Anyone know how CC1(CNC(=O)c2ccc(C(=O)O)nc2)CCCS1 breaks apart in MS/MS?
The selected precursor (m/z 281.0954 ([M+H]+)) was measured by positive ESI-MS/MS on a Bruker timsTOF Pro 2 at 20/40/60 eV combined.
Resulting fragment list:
m/z 281.0958 , 547 "C13H17N2O3S+"; 263.0850 , 497 "C13H15N2O2S+"; 235.0901 , 588 "C12H15N2OS+"; 206.0628 , 125 "C11H12NOS+"; 167.0454 , 64 "C7H7N2O3+"; 149.0347 , 47 "C7H5N2O2+"; 121.0398 , 117 "C6H5N2O+"; 115.0580 , 449 "C6H11S+"; 103.0377 , 58; 101.0422 , 1000 "C5H9S+"; 81.0697 , 126 "C6H9+"; 78.0337 , 67 "C5H4N+".
CCS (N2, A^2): 170.6
